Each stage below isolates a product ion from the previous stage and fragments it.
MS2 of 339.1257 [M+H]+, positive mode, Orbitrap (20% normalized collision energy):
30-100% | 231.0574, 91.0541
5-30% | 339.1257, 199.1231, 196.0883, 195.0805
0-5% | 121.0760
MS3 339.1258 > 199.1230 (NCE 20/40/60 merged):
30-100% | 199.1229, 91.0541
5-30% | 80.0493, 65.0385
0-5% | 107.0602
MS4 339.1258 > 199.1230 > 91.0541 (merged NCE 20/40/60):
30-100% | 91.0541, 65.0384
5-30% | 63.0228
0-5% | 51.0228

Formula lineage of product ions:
C20H20ClN2O+ -(C7H5ClO)-> C13H15N2+ -(C6H8N2)-> C7H7+
Neutral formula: C20H19ClN2O
Connectivity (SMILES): Clc1ccc(OCc2ccccc2)c(CNCc2ccncc2)c1
